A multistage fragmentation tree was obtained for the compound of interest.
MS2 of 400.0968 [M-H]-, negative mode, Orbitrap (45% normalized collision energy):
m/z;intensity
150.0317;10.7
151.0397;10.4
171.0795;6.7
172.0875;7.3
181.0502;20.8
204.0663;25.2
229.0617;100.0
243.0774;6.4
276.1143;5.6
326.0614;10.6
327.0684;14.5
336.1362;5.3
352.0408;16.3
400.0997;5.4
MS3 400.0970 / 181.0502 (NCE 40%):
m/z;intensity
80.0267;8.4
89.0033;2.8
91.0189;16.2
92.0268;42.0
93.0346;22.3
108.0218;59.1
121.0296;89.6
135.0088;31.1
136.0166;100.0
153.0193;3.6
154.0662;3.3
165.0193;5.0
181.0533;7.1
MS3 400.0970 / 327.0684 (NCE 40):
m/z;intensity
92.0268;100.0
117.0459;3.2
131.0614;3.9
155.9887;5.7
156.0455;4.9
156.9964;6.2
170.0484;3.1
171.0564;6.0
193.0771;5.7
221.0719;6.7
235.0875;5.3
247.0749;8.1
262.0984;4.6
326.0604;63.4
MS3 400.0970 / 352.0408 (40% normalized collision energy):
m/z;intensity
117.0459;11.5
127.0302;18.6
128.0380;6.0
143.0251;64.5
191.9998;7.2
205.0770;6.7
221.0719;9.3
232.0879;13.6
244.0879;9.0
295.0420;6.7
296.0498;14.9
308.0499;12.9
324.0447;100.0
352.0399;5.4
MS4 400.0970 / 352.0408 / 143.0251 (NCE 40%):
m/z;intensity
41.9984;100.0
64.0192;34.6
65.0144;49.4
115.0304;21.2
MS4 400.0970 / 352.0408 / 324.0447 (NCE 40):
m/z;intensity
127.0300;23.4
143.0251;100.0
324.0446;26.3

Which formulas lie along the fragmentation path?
C19H18N3O5S-, minus C2H8O gives C17H10N3O4S-, minus CO gives C16H10N3O3S-
{"formula": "C19H19N3O5S", "smiles": "COC(=O)c1ccc(S(=O)(=O)Nc2cc(C)nn2-c2ccccc2)cc1OC"}
